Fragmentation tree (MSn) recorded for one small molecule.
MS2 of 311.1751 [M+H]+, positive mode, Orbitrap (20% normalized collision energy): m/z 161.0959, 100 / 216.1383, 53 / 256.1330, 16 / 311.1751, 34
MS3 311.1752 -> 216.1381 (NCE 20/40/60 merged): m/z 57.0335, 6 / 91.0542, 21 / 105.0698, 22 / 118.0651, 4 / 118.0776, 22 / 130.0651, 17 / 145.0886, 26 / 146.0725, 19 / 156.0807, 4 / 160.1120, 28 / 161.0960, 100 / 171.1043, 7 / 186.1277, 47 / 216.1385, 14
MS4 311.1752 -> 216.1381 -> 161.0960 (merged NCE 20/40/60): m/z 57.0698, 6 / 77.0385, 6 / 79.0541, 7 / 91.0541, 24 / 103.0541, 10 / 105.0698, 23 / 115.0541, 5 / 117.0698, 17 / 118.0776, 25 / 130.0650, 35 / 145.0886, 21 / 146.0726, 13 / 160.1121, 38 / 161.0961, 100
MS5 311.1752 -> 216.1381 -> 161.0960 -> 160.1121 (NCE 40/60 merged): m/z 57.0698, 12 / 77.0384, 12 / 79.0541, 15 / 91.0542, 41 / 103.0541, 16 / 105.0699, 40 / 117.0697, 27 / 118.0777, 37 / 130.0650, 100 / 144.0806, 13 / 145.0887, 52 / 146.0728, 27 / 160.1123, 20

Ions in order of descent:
C19H23N2O2+ -(C5H5NO)-> C14H18NO+ -(C3H5N)-> C11H13O+
Assigned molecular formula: C19H22N2O2
Molecular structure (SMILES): CC(C)(C)c1ccc(C(=O)N2CC(Oc3ccncc3)C2)cc1
